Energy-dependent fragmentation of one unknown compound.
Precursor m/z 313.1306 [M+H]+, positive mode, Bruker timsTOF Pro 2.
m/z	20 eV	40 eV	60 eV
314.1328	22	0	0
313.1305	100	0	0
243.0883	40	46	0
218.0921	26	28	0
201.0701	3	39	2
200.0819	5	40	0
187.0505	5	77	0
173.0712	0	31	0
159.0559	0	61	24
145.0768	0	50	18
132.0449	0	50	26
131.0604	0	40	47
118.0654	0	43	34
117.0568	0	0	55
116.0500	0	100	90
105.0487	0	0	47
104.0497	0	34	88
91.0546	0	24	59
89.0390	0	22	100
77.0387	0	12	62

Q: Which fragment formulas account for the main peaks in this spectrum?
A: 243.0883 C12H11N4O2+; 173.0712 C10H9N2O+; 159.0559 C9H7N2O+; 145.0768 C9H9N2+; 131.0604 C8H7N2+
Q: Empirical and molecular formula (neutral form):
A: C16H16N4O3
Q: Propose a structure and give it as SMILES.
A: Cc1noc2nc(C3CC3)cc(-c3nc(C4CCOC4)no3)c12
Q: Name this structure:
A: 5-{6-cyclopropyl-3-methyl-[1,2]oxazolo[5,4-b]pyridin-4-yl}-3-(oxolan-3-yl)-1,2,4-oxadiazole
